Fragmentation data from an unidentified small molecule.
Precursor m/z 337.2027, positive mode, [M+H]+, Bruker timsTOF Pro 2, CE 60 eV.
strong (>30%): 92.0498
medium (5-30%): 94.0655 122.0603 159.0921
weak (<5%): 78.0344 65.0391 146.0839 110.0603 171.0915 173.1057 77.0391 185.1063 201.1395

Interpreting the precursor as [M+H]+ gives M = 337.2027 - 1.0073, i.e. 336.1954 Da.
Of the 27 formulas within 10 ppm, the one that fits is C20H24N4O (+1.2 ppm, RDBE 11).
Peak-by-peak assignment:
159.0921 C10H11N2+, loss of C10H14N2O
122.0603 C7H8NO+, loss of C13H17N3
94.0655 C6H8N+, loss of C14H17N3O
92.0498 C6H6N+, loss of C14H19N3O
78.0344 C5H4N+, loss of C15H21N3O
65.0391 C5H5+, loss of C15H20N4O
Rough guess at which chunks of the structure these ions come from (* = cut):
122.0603 *Cc1cccnc1OC
92.0498 *Cc1cccnc1*
78.0344 *c1cccnc1*
Output: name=2-{1-[(2-methoxypyridin-3-yl)methyl]piperidin-3-yl}-5-methyl-1H-1,3-benzodiazole; formula=C20H24N4O; smiles=COc1ncccc1CN1CCCC(c2nc3cc(C)ccc3[nH]2)C1
